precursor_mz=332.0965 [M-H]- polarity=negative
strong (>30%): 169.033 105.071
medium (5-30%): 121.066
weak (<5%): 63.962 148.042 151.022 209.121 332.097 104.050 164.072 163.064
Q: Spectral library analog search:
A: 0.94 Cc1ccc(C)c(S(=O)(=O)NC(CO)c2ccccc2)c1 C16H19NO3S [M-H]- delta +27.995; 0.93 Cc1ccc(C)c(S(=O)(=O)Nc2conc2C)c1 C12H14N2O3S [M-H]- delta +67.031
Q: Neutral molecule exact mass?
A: 333.1035
Q: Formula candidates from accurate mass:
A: C17H19NO4S (+0.9 ppm), C11H22Cl2FN3O3 (+4.7 ppm), C14H21Cl2N3O2 (+8.1 ppm); 65 CHNOPSFCl formulas within 10 ppm
Q: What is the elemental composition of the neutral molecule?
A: C17H19NO4S
Q: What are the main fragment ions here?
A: 169.033 C8H9O2S-; 148.042 C8H6NO2-; 121.066 C8H9O-; 105.071 C8H9-; 63.962 O2S-
Q: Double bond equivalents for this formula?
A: 9
Q: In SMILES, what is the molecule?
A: COC(=O)c1ccc(C)c(NS(=O)(=O)c2ccc(C)cc2C)c1
Q: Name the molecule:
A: methyl 3-(2,4-dimethylbenzenesulfonamido)-4-methylbenzoate
Q: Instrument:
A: Bruker timsTOF Pro 2
Q: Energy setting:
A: 40 eV
Q: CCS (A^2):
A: 177.5
